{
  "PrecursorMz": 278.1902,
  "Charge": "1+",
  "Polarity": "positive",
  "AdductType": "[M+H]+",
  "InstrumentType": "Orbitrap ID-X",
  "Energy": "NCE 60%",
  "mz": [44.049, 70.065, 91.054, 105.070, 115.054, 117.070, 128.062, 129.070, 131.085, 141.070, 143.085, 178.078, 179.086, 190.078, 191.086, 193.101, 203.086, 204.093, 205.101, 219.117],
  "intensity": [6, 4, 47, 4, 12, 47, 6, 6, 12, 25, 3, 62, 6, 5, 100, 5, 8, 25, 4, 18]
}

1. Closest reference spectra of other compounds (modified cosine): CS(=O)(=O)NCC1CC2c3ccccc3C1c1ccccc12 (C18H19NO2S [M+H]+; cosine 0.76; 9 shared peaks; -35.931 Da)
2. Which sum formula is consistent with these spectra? C20H23N
3. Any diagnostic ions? 91.054 = benzyl/tropylium
4. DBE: 10
5. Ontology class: Anthracenes
6. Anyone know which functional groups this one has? secondary amine, benzene ring
7. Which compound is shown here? maprotiline
8. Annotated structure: CNCCCC12CCC(c3ccccc31)c1ccccc12
